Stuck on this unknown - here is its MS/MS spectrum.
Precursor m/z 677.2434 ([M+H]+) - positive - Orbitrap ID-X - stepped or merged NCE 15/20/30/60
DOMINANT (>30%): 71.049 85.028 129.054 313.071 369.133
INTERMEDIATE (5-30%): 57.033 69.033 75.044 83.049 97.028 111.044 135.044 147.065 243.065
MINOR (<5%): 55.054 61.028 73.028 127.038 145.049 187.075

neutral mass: 676.2367
precursor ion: C33H41O15+
formula: C33H40O15
rdbe: 14
class: Flavonoid glycosides
groups: phenol; alcohol; methoxy; glycoside; benzene ring; prenyl
name: Sagittatoside A
smiles: Oc1cc(O)c2c(=O)c(OC3OC(C)C(O)C(O)C3OC3OC(CO)C(O)C(O)C3O)c(-c3ccc(OC)cc3)oc2c1CC=C(C)C
main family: Berberidaceae
